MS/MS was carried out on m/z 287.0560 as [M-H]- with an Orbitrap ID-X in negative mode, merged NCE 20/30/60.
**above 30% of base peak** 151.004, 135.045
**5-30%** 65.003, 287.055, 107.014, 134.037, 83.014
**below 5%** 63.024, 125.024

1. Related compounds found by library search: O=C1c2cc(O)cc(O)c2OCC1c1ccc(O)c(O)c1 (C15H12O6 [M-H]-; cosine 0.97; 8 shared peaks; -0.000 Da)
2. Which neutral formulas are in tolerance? C15H12O6 (-0.4 ppm), C10H19Cl2FN2S (+0.9 ppm), C9H13FN6S2 (+2.0 ppm), C14H7F3N4 (+3.5 ppm), C12H4N10 (+4.3 ppm); 30 CHNOPSFCl formulas within 5 ppm
3. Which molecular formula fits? C15H12O6
4. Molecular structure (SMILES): c12cc(O)cc(O)c1C(=O)CC(c1ccc(O)c(O)c1)O2
5. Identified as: Eriodictyol
